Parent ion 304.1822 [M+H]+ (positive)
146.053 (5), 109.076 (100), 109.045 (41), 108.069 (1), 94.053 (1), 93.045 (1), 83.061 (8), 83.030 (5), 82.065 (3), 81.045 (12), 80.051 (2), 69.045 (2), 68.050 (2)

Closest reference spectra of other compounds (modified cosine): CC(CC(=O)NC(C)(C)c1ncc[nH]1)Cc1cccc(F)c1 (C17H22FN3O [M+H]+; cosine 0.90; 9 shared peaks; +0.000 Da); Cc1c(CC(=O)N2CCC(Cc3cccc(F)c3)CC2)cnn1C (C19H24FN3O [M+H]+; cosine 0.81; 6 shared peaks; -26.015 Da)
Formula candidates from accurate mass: C17H22FN3O (+0.8 ppm), C20H21N3 (+4.5 ppm), C17H25N3S (-6.6 ppm); 15 CHNOPSFCl formulas within 10 ppm
Assigned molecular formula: C17H22FN3O
What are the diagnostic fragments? 109.045 = fluorobenzyl
Enter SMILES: CC(CC(=O)NC(C)c1nccn1C)Cc1cccc(F)c1
MS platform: Bruker timsTOF Pro 2
Energy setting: 60 eV
CCS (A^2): 165.8
